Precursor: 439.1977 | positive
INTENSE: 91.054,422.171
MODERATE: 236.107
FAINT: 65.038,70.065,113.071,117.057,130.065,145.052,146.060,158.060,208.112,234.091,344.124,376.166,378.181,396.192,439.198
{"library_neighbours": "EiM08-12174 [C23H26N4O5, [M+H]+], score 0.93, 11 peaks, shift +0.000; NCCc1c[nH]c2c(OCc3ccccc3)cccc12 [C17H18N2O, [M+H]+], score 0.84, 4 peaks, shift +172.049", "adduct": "[M+H]+", "formula": "C23H26N4O5", "neutral_losses": "H3N (ammonia) to 422.171", "smiles": "c1ccccc1COc1ccc2c(ccn2CC(=O)NC(CCCNC(N)=O)C(=O)O)c1", "name": "EiM08-11065", "instrument": "Orbitrap ID-X", "collision_energy": "NCE 15/20/60 merged"}
